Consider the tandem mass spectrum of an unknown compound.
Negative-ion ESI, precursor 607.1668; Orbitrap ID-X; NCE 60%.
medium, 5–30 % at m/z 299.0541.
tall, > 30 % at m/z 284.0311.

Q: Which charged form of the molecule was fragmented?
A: [M-H]-
Q: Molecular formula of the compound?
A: C28H32O15
Q: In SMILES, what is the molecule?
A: COc1cc(-c2cc(=O)c3c(O)cc(OC4OC(CO)C(O)C(O)C4OC4OC(C)C(O)C(O)C4O)cc3o2)ccc1O
Q: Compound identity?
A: 7-O-[alpha-L-rhamnosyl-(1->2)-beta-D-glucosyl]chrysoeriol
Q: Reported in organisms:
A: Morinda morindoides
